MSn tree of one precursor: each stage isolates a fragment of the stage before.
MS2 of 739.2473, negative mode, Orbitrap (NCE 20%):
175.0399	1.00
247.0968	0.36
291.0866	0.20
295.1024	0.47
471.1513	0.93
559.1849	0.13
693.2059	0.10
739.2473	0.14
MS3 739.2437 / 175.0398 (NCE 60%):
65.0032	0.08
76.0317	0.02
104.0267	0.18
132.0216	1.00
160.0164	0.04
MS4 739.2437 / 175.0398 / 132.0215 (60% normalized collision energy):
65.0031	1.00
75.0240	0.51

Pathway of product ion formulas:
C34H43O18-, minus C24H36O15 gives C10H7O3-, minus C2H3O gives C8H4O2-
adduct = [M-H]-
formula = C34H44O18
smiles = COc1cc(C=CC(=O)OC(C)(C)C(OC2OC(CO)C(O)C(O)C2O)C(=O)OCc2ccc(OC3OC(CO)C(O)C(O)C3O)cc2)ccc1O
